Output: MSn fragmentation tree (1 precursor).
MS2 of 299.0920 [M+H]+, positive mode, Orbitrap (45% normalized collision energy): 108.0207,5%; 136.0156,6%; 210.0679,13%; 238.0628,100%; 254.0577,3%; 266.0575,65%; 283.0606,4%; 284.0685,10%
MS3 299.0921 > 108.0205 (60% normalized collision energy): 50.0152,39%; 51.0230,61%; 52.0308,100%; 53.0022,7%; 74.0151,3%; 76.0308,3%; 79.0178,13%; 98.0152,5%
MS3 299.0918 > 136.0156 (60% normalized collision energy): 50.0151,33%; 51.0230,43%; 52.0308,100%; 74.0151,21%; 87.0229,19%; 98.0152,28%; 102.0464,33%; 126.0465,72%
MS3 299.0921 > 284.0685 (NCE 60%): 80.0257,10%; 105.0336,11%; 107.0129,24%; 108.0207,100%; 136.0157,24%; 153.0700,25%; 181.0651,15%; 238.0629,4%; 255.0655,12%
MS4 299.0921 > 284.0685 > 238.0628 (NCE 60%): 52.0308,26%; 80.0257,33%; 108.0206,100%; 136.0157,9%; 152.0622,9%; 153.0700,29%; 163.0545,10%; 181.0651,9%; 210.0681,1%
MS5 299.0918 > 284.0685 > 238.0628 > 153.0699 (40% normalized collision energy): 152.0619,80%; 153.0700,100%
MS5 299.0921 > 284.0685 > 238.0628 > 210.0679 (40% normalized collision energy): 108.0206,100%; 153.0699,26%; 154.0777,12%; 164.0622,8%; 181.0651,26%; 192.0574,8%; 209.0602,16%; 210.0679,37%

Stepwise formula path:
C17H15O5+ -(CH3)-> C16H12O5+ -(CH2O2)-> C15H10O3+ -(CO)-> C14H10O2+
{"formula": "C17H14O5", "class": "O-methylated flavonoids", "np_class": "Shikimates and Phenylpropanoids > Flavonoids > Flavones", "smiles": "COc1cc2oc(-c3ccccc3)cc(=O)c2c(O)c1OC", "name": "Mosloflavone", "reported_from": "Muntingia calabura, Mosla soochowensis and others"}
